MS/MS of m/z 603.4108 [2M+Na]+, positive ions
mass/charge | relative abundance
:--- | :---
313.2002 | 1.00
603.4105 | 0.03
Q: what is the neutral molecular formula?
C16H26N4O
Major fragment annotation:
313.2002 C16H26N4NaO+
Which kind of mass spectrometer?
Bruker timsTOF Pro 2
Which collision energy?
20 eV
Collision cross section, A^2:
273.3
